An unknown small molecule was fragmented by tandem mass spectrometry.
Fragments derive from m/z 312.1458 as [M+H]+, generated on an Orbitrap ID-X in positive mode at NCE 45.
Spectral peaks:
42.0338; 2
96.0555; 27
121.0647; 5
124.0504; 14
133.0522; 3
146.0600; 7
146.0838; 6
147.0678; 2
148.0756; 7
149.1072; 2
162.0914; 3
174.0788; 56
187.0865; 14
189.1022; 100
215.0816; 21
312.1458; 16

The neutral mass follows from [M+H]+ as 312.1458 - 1.0073 = 311.1385 Da.
Candidate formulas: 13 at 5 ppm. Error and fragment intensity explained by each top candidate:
C8H19ClFN9O 0.0 ppm, 93%
C16H17N5O2 +1.0 ppm, 100%
C13H18FN5O3 -2.7 ppm, 92%
C11H18ClN9 +3.7 ppm, 91%
C14H22N3O3P -4.4 ppm, 92%
Final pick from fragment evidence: C16H17N5O2, at +1.0 ppm, RDBE 11.
My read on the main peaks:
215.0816 C12H11N2O2+, loss of C4H7N3
189.1022 C11H13N2O+, loss of C5H5N3O
187.0865 C11H11N2O+, loss of C5H7N3O
174.0788 C10H10N2O+, loss of C6H8N3O
146.0838 C9H10N2+, loss of C7H8N3O2
124.0504 C5H6N3O+, loss of C11H12N2O
96.0555 C4H6N3+, loss of C12H12N2O2
Observed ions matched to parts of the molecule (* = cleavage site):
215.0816 *C(=O)c1cc(-c2ccc(OC)cc2)nn1C
189.1022 *c1cc(-c2ccc(OC)cc2)nn1C
187.0865 *c1cc(-c2ccc(OC)cc2)nn1C
124.0504 *C(=O)Nc1cnn(C)c1
Final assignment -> 3-(4-methoxyphenyl)-1-methyl-N-(1-methyl-1H-pyrazol-4-yl)-1H-pyrazole-5-carboxamide, C16H17N5O2, COc1ccc(-c2cc(C(=O)Nc3cnn(C)c3)n(C)n2)cc1
